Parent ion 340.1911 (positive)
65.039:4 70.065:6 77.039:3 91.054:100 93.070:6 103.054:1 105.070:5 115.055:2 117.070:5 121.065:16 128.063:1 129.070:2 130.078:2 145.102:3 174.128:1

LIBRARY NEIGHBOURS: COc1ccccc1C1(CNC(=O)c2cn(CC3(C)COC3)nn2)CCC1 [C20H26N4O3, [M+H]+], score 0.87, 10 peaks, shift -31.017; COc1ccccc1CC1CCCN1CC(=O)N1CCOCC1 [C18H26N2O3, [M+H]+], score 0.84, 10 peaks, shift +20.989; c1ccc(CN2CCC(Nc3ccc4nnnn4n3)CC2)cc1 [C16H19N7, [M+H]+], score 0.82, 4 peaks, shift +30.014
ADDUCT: [M+H]+
NEUTRAL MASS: 339.1834
FORMULA: C21H25NO3
PRECURSOR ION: C21H26NO3+
FRAGMENTS: 121.065 C8H9O+; 91.054 C7H7+; 70.065 C4H8N+
RDBE: 10
SMILES: COc1ccccc1CC(=O)N1CCC(c2ccccc2)C(CO)C1
INSTRUMENT: Bruker timsTOF Pro 2
COLLISION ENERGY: 60 eV
CCS: 181.8
